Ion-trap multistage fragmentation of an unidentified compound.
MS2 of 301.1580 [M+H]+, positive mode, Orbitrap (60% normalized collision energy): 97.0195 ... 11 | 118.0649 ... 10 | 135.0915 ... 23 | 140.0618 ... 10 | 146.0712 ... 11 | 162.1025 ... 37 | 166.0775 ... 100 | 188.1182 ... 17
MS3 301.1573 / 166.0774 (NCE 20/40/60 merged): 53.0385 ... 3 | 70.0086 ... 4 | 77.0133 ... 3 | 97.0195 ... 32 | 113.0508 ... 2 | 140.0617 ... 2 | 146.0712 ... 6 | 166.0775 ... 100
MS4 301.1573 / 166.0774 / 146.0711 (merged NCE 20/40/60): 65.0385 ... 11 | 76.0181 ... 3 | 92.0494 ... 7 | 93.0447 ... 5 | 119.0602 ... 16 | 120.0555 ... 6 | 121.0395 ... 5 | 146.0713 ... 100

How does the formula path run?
C15H18FN6+, minus C7H9N3 gives C8H9FN3+, minus FH gives C8H8N3+
- Identify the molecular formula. C15H17FN6
- SMILES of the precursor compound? Fc1cncnc1N1CCN(c2cc(C3CC3)ncn2)CC1
